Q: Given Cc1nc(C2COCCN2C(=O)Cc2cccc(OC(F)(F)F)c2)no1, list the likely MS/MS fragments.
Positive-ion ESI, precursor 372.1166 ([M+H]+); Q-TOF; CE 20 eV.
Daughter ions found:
372.1168:35[C16H17F3N3O4+] 330.1057:9[C14H15F3N3O3+] 288.0845:48[C13H13F3NO3+] 175.0373:25[C8H6F3O+] 170.0932:100 128.0825:4[C5H10N3O+] 86.0605:65[C4H8NO+]
Ion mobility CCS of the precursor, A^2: 180.5
